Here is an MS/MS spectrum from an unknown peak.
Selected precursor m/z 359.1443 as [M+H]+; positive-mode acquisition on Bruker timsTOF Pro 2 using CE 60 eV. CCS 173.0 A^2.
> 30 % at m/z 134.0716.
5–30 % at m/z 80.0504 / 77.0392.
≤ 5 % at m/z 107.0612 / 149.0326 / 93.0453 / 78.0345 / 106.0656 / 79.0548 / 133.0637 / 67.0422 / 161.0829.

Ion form [M+H]+; neutral M computed as 359.1443 - 1.0073 = 358.1370.
Elemental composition C14H17F3N6O2 (+1.4 ppm, RDBE 8), picked from 91 formulas within 10 ppm.
Fragment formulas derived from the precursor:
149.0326 C5H4F3N2+, loss of C9H14N4O2
134.0716 C7H8N3+, loss of C7H10F3N3O2
93.0453 C5H5N2+, loss of C9H13F3N4O2
Structure: n12nc(COC)nc1CCC(NC(=O)Cn1ccc(C(F)(F)F)n1)C2 (C14H17F3N6O2).
